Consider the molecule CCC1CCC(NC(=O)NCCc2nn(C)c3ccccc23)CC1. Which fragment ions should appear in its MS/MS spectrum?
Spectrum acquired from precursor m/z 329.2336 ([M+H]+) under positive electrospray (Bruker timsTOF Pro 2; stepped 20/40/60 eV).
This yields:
92.051 (2), 117.058 (4), 119.061 (7), 128.144 (5), 144.069 (9), 159.093 (100), 176.119 (44), 202.098 (36), 329.235 (9)
Ion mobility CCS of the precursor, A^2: 188.4
